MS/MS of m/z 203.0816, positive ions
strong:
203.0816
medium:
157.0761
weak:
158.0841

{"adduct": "[M+H]+", "candidate_formulas": "C11H10N2O2 (+0.5 ppm), C8H14ClF3 (+3.5 ppm), C6H13F3N2S (-4.1 ppm), C6H11ClN6 (+4.7 ppm)", "formula": "C11H10N2O2", "fragments": "157.0761 C10H9N2+", "groups": "carboxylic acid, benzene ring, pyrazole", "smiles": "O=C(O)Cc1ccc(-n2cccn2)cc1", "instrument": "Orbitrap ID-X", "collision_energy": "20% (normalized)"}
